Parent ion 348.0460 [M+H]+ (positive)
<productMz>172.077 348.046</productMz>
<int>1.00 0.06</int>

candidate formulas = C9H16Cl2FN5O2S (+0.4 ppm), C17H14ClNO3S (+1.2 ppm), C20H7F2NO3 (-1.9 ppm), C12H10N7O2PS (+9.5 ppm); 113 CHNOPSFCl formulas within 10 ppm
formula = C17H14ClNO3S
rdbe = 11
smiles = Cc1oc(-c2ccccc2)nc1CS(=O)(=O)c1ccccc1Cl
instrument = Bruker timsTOF Pro 2
collision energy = 20 eV
ccs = 176.6
